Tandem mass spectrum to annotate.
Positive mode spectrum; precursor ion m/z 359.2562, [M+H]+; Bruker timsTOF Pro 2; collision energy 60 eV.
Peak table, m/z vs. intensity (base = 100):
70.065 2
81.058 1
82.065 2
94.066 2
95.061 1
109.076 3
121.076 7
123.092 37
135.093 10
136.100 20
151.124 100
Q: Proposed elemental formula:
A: C19H30N6O
Q: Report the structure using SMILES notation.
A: CCc1nn(C)c(CC)c1CN1CC(OC)CC1c1nnc2n1CCC2
